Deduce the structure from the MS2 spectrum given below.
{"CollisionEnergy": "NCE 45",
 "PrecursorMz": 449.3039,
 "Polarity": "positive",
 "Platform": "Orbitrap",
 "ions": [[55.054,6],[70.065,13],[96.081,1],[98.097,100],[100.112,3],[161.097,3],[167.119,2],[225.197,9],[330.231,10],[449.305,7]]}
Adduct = [M+H]+
Neutral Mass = 448.2951
Fragments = 330.231 C18H28N5O+, 98.097 C6H12N+, 70.065 C4H8N+
Formula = C26H36N6O
Rdbe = 12
Smiles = CN1CCC(N2CCN(C(=O)c3ccnc(N4CCNC(c5ccccc5)C4)c3)CC2)CC1
Name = 1-{4-[4-(1-METHYLPIPERIDIN-4-YL)PIPERAZINE-1-CARBONYL]PYRIDIN-2-YL}-3-PHENYLPIPERAZINE
